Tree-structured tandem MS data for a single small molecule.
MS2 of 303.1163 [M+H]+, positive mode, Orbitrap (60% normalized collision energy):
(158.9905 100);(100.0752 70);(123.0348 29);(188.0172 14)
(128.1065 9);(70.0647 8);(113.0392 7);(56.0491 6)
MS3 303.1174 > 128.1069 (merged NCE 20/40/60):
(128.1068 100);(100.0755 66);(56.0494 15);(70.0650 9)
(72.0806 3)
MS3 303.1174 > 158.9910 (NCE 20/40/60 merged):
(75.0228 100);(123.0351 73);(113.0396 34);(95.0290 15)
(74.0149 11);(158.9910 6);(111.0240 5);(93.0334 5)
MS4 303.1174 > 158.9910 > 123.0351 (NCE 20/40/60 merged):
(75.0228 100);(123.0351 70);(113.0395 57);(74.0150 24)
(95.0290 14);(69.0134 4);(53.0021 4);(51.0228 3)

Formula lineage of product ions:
C13H20FN2O3S+ -(C6H6FNO2S)-> C7H14NO+
C13H20FN2O3S+ -(C7H16N2O)-> C6H4FO2S+
Formula	C13H19FN2O3S
Smiles	O=S(=O)(NCCCN1CCOCC1)c1ccccc1F
